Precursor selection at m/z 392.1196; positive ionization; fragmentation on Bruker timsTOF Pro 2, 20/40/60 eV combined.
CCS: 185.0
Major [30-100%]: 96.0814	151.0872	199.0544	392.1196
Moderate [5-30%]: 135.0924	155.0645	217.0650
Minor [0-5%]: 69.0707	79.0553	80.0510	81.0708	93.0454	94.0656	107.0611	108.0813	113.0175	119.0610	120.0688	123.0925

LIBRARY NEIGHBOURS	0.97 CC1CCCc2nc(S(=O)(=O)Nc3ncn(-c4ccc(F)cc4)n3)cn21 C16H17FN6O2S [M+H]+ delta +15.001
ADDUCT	[M+H]+
FORMULA	C17H18FN5O3S
FRAGMENTS	69.0707 C5H9+
SMILES	n1oc(Cc2ccc(F)cc2)nc1NS(=O)(=O)c1cn2c(n1)CCCC2C
NAME	N-{5-[(4-fluorophenyl)methyl]-1,2,4-oxadiazol-3-yl}-5-methyl-5H,6H,7H,8H-imidazo[1,2-a]pyridine-2-sulfonamide
